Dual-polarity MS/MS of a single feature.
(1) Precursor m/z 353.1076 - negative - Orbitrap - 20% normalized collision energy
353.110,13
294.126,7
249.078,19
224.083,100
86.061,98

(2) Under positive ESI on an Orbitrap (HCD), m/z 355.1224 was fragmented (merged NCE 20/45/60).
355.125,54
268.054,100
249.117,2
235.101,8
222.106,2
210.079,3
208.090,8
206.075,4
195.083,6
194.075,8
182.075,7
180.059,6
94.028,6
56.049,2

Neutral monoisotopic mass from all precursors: 354.1149 from 353.1076 as [M-H]-, 354.1151 from 355.1224 as [M+H]+.
Assigned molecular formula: C18H18N4O2S
What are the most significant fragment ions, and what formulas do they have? from the [M+H]+ precursor, 268.054 C14H10N3OS+
Deduced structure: S=C(NC(=O)C(C)C)Nc1ccc(-c2nc3ncccc3o2)cc1C
